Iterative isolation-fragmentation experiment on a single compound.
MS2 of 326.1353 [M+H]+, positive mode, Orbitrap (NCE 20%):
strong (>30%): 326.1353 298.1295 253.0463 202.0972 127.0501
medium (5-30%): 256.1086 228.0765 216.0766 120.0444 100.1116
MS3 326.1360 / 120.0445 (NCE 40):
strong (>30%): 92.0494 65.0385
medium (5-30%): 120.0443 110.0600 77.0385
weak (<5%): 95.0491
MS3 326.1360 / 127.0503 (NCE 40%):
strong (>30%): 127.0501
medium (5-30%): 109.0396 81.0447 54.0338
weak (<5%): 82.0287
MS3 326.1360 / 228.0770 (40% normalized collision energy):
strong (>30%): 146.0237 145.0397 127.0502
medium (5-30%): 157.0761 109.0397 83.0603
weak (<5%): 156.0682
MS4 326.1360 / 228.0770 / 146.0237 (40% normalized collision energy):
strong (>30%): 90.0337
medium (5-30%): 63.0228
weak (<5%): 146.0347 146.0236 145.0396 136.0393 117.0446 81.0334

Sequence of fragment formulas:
C15H16N7O2+, minus C8H10N6O gives C7H6NO+
C15H16N7O2+, minus C3H6N4 gives C12H10N3O2+, minus C4H6N2 gives C8H4NO2+
Deduce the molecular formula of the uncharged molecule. C15H15N7O2. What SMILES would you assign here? c1cnc(C(=O)c2ccc(NC(=O)CCn3cnnn3)cc2)n1C.
